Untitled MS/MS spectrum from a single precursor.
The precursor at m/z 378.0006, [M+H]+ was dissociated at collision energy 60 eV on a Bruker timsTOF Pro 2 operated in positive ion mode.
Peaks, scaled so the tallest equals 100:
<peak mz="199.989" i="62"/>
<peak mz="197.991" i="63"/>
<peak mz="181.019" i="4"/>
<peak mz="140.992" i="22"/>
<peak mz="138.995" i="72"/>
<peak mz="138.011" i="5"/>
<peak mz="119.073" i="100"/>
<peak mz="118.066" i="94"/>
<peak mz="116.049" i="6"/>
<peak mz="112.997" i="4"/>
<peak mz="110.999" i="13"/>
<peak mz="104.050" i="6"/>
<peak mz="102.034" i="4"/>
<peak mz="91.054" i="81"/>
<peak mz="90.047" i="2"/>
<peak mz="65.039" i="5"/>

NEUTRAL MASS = 376.9931
PRECURSOR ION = C16H14BrClN3O+
FRAGMENTS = 119.073 C8H9N+, 118.066 C8H8N+, 91.054 C7H7+
FORMULA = C16H13BrClN3O
RDBE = 11
GROUPS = aniline nitrogen, benzene ring, aryl chloride, aryl bromide
SMILES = Cc1ccc(NCc2nnc(-c3ccccc3Cl)o2)c(Br)c1
